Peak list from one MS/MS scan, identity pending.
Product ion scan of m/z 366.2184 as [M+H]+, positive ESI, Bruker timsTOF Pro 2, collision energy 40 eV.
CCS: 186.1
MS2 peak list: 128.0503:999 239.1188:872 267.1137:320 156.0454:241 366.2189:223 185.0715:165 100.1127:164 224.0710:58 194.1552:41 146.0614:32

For [M+H]+ the neutral molecule weighs 366.2184 - 1.0073 = 365.2111.
Formula: C22H27N3O2, +2.2 ppm, RDBE 11 (one of 34 candidates at 10 ppm).
Annotated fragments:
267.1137 C16H15N2O2+, loss of C6H13N
239.1188 C15H15N2O+, loss of C7H13NO
224.0710 C14H10NO2+, loss of C8H18N2
185.0715 C11H9N2O+, loss of C11H19NO
156.0454 C10H6NO+, loss of C12H22N2O
128.0503 C9H6N+, loss of C13H22N2O2
100.1127 C6H14N+, loss of C16H14N2O2
Result: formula C22H27N3O2, SMILES O=C(c1nccc2ccccc12)N1CCC(C(=O)N2CCCCCC2)CC1
